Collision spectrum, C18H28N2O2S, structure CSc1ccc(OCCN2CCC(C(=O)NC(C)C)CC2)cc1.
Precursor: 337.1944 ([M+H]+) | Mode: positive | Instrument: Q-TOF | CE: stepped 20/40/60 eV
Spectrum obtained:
Tall at m/z 337.196, 278.122.
Medium at m/z 96.082, 138.092, 111.105, 250.127, 82.066, 110.097.
Short at m/z 137.108, 83.074, 114.092, 120.058, 167.053, 139.022, 112.076, 108.082, 80.050, 84.081.
CCS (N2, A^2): 188.7
